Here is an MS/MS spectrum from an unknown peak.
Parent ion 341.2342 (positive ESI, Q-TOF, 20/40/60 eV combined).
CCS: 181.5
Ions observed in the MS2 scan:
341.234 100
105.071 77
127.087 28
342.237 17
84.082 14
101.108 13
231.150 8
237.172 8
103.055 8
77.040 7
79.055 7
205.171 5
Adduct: [M+H]+
Formula: C20H28N4O
Smiles: C1(NC(=O)NCCn2cccc2)CCN(C(C)c2ccccc2)CC1
Name: 1-[1-(1-phenylethyl)piperidin-4-yl]-3-[2-(1H-pyrrol-1-yl)ethyl]urea
